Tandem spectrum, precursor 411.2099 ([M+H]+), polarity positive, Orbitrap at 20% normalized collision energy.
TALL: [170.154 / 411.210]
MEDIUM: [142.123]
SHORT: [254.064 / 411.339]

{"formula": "C24H30N2O2S", "fragments": "170.154 C10H20NO+; 142.123 C8H16NO+", "class": "Phenothiazines", "groups": "ketone; alcohol; tertiary amine; aniline nitrogen; benzene ring; piperidine", "smiles": "CC(=O)c1ccc2c(c1)N(CCCN1CCC(CCO)CC1)c1ccccc1S2", "name": "Piperacetazine"}
